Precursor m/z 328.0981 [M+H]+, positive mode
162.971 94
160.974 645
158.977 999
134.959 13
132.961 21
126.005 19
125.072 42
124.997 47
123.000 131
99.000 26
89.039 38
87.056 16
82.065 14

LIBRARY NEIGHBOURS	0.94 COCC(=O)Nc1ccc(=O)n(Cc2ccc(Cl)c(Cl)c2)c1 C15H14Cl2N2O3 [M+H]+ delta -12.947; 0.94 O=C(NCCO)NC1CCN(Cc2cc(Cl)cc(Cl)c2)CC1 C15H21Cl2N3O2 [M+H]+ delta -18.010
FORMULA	C15H19Cl2N3O
GROUPS	tertiary amine; urea; benzene ring; piperidine; aryl chloride
SMILES	O=C1NCCN1C1CCN(Cc2cc(Cl)cc(Cl)c2)CC1
INSTRUMENT	Bruker timsTOF Pro 2
COLLISION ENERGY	60 eV
CCS	174.2
